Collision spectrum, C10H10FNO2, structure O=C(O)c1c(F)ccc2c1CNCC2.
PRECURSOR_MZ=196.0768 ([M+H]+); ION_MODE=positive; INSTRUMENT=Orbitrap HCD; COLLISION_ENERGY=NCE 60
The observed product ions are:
S (30-100%): [86.003	117.057 [C8H7N+]]
M (5-30%): [115.054 [C9H7+]	103.054 [C8H7+]	109.044 [C7H6F+]	133.044 [C9H6F+]	136.055 [C8H7FN+]	135.048 [C8H6FN+]	130.065 [C9H8N+]	150.071 [C9H9FN+]	123.060 [C8H8F+]	105.069 [C8H9+]	137.063 [C8H8FN+]	95.049	134.052 [C9H7F+]]
